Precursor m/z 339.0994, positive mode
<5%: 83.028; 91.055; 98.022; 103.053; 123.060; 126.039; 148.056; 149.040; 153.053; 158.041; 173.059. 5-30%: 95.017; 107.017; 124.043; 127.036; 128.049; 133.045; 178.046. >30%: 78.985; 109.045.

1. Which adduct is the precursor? [M+H]+
2. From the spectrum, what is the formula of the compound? C13H17F3N2O3S
3. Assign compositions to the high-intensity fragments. 107.017 C3H7O2S+; 95.017 C2H7O2S+; 78.985 CH3O2S+
4. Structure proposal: CS(=O)(=O)CCNC(=O)NC(Cc1ccccc1)C(F)(F)F
5. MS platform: Bruker timsTOF Pro 2
6. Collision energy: 60 eV
7. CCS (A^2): 164.6
